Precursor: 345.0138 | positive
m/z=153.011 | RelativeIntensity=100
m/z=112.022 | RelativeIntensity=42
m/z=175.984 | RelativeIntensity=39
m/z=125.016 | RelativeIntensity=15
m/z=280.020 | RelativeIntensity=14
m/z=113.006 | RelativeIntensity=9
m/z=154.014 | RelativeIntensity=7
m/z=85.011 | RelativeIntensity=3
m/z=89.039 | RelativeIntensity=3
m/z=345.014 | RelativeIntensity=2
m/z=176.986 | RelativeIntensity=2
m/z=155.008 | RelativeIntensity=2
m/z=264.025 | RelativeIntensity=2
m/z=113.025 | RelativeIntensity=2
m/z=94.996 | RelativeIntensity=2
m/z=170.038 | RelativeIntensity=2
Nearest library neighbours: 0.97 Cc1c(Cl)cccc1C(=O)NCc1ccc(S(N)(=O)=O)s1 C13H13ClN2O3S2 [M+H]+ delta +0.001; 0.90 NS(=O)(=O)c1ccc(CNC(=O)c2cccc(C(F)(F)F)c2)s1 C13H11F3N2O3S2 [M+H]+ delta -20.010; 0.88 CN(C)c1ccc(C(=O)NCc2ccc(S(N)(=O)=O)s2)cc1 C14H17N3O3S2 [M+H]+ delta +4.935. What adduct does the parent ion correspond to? [M+H]+. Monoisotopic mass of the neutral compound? 344.0056. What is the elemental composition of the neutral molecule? C13H13ClN2O3S2. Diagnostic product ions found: 125.016 = chlorobenzyl. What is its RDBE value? 8. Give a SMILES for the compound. Cc1ccc(C(=O)NCc2ccc(S(N)(=O)=O)s2)c(Cl)c1. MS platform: Bruker timsTOF Pro 2. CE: stepped 20/40/60 eV. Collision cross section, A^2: 181.1.
